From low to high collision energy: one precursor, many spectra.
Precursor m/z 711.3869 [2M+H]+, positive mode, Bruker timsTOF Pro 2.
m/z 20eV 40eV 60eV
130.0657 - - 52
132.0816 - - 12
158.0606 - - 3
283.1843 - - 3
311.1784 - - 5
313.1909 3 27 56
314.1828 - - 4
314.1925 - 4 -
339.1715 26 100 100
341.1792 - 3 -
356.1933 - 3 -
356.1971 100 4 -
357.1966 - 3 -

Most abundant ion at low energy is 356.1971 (C20H26N3O3+); at high energy it is 339.1715 (C20H23N2O3+).
Peak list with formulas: 356.1971 C20H26N3O3+, 339.1715 C20H23N2O3+, 313.1909 C19H25N2O2+, 132.0816 C9H10N+, 130.0657 C9H8N+
What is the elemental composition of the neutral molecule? C20H25N3O3
Tentative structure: NC(=O)c1cn(CC(=O)N2CCC(C3CCOCC3)C2)c2ccccc12
